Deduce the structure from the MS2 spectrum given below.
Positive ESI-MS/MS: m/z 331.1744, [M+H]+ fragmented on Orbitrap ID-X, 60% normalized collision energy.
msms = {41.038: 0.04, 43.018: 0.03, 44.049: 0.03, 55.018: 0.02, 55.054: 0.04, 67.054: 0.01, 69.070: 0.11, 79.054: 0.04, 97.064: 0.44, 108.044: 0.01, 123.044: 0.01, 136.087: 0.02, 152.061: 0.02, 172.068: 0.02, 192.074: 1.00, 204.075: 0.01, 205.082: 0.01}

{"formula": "C15H21F3N4O", "groups": "amide, trifluoromethyl", "smiles": "CN(Cc1nnc2n1CC(C(F)(F)F)CC2)C(=O)C1CC1(C)C"}
